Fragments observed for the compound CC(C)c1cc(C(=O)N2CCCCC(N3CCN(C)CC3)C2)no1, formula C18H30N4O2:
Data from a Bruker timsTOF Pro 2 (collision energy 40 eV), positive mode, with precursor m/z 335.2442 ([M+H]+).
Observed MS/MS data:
Faint [up to 5%]: 94.0661 [C6H8N+] 96.0455 [C5H6NO+] 122.0611 [C7H8NO+] | Moderate [5 to 30%]: 79.0557 [C6H7+] 81.0713 [C6H9+] 82.0300 [C4H4NO+] 96.0816 [C6H10N+] 98.0972 [C6H12N+] 101.1082 [C5H13N2+] 124.0765 [C7H10NO+] 139.0873 [C7H11N2O+] 155.0821 [C7H11N2O2+] 165.1034 [C9H13N2O+] 167.0821 [C8H11N2O2+] 181.0980 [C9H13N2O2+] 206.1180 [C12H16NO2+] 207.1502 [C12H19N2O+] 335.2449 [C18H31N4O2+] | Intense [over 30%]: 138.0559 [C7H8NO2+] 235.1449 [C13H19N2O2+]
